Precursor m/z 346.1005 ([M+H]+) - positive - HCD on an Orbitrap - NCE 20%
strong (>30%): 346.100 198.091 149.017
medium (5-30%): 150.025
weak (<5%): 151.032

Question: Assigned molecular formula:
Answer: C20H15N3OS
Question: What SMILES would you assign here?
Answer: C(=NNc1nc2ccccc2s1)c1cccc(Oc2ccccc2)c1
